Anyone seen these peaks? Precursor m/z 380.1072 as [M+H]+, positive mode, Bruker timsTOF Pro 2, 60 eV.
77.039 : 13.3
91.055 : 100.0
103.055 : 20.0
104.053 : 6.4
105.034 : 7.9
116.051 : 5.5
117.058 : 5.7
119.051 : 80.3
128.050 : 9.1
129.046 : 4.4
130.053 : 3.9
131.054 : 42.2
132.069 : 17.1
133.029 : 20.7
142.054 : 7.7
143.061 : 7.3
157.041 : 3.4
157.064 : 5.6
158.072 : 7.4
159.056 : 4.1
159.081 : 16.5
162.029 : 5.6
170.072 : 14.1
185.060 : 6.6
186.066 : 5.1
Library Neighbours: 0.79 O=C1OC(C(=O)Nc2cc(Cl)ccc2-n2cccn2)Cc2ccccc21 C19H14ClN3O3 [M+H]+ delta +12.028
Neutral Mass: 379.0991
Formula: C20H17N3O3S
Fragments: 133.029 C8H5O2+; 103.055 C8H7+; 91.055 C7H7+
Name: N-[4-(methylsulfanyl)-1-phenyl-1H-pyrazol-5-yl]-1-oxo-3,4-dihydro-1H-2-benzopyran-3-carboxamide
Smiles: c1cccc2c1C(=O)OC(C(=O)Nc1c(SC)cnn1-c1ccccc1)C2
